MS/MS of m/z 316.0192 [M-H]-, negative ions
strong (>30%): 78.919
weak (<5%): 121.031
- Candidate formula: C12H16BrNO4
- Major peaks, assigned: 78.919 Br-
- Which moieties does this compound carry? carboxylic acid, methoxy, secondary amine, benzene ring, aryl bromide
- Can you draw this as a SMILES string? c1(CNCCC(=O)O)cc(OC)c(OC)cc1Br
- Instrument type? Bruker timsTOF Pro 2
- Energy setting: 40 eV
- CCS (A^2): 164.3
